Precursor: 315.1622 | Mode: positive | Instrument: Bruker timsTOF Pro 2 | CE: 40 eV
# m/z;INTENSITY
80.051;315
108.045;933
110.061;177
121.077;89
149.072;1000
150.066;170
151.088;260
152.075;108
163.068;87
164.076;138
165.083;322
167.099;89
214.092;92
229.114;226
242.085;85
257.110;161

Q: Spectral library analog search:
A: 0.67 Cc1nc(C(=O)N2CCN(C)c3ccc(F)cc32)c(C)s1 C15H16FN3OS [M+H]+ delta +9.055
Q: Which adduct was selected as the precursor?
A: [M+H]+
Q: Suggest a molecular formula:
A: C17H19FN4O
Q: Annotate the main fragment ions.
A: 165.083 C9H10FN2+, 151.088 C8H11N2O+, 149.072 C8H9N2O+
Q: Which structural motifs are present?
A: amide; aniline nitrogen; benzene ring; pyrimidine; aryl fluoride
Q: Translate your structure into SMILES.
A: CCc1nc(C)ncc1C(=O)N1CCN(C)c2ccc(F)cc21
